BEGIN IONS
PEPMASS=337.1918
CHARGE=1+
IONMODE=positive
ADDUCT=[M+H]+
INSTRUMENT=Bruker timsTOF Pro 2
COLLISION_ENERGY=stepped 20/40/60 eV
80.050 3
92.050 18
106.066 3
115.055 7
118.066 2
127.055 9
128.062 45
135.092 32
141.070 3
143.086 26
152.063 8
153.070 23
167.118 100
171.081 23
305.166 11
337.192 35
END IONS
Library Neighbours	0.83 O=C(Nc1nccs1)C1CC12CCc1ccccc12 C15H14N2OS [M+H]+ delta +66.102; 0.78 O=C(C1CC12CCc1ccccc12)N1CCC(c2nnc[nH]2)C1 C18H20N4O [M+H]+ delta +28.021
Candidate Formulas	C14H24N8S (+0.2 ppm), C21H24N2O2 (+2.2 ppm), C14H29N2O5P (+9.3 ppm); 32 CHNOPSFCl formulas within 10 ppm
Formula	C21H24N2O2
Precursor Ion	C21H25N2O2+
Smiles	COCCN(Cc1ccccn1)C(=O)C1CC12CCc1ccccc12
Name	N-(2-methoxyethyl)-N-[(pyridin-2-yl)methyl]-2',3'-dihydrospiro[cyclopropane-1,1'-indene]-3-carboxamide
